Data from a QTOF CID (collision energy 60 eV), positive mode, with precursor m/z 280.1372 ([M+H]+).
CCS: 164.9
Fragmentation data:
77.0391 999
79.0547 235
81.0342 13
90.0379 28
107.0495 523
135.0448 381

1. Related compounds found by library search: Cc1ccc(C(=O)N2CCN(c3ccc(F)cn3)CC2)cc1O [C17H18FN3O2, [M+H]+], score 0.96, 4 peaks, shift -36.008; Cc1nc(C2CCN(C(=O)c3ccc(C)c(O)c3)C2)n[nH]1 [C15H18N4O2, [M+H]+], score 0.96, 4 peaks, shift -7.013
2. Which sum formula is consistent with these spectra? C15H21NO2S
3. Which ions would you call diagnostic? 77.0391 = phenyl
4. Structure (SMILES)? Cc1ccc(O)c(C(=O)N2CCSC(C)(C)CC2)c1
